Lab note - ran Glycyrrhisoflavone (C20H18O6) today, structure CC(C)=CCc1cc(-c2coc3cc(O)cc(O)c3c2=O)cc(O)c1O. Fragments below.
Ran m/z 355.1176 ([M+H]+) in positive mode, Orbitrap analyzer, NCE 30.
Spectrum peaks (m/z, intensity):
n	m/z	rel_int [%]
1	69.0697	70
2	271.0601	5
3	287.0549	100
4	299.0549	66
5	355.1170	9
